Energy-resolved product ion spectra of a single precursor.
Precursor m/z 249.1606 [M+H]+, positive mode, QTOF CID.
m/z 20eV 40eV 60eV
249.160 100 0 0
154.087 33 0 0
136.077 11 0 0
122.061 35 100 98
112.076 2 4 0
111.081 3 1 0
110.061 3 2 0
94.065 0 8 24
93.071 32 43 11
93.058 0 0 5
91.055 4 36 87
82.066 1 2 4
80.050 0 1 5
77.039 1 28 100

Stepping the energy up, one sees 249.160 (C14H21N2O2+) lose its lead to 77.039 (C6H5+).
- Peak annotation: 154.087 C8H12NO2+; 136.077 C8H10NO+; 122.061 C7H8NO+; 94.065 C6H8N+; 93.071 C7H9+; 91.055 C7H7+; 77.039 C6H5+
- Composition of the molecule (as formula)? C14H20N2O2
- Suggested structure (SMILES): C1CC2CC(O)CC1N2C(=O)c1ccc(C)n1C
